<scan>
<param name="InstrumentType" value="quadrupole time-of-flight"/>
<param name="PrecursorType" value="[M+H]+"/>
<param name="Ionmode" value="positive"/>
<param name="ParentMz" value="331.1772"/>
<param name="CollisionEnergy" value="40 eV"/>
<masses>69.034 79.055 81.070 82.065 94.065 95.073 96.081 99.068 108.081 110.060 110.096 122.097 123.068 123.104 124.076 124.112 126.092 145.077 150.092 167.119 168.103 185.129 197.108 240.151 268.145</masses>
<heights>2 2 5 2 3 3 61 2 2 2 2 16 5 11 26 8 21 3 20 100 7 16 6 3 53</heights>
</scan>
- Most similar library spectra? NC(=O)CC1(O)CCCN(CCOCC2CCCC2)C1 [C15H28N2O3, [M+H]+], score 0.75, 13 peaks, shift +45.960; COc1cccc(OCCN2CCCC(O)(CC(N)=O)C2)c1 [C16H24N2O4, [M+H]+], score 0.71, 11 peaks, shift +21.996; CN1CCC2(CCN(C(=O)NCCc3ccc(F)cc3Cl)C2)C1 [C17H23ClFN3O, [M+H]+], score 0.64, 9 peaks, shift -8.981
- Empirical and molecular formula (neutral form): C17H22N4O3
- Key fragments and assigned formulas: 268.145 C16H18N3O+; 167.119 C9H15N2O+; 96.081 C6H10N+
- Canonical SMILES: CC(C(=O)Nc1ccccc1C#N)N1CCCC(O)(CC(N)=O)C1
- Which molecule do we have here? 2-[3-(carbamoylmethyl)-3-hydroxypiperidin-1-yl]-N-(2-cyanophenyl)propanamide
